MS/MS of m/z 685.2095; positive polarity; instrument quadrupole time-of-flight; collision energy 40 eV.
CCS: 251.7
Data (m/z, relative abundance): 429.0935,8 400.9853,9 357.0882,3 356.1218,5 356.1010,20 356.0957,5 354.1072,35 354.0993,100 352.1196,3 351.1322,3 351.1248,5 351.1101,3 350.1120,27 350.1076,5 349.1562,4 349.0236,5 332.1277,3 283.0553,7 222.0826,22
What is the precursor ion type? [2M+Na]+. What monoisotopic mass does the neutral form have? 331.1103. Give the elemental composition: C15H17N5O2S.
